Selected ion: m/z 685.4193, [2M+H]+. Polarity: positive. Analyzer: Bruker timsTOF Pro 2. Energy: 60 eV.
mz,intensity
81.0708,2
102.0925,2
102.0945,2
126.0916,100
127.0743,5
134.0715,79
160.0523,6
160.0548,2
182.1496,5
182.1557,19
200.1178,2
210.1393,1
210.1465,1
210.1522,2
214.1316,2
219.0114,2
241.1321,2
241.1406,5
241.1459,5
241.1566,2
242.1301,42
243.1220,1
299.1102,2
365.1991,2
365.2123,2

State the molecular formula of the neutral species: C19H26N4O2
Q: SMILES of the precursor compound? c12cc(NC(=O)C3CCC(NC(=O)C(C)(C)C)CC3)ccc1c[nH]n2
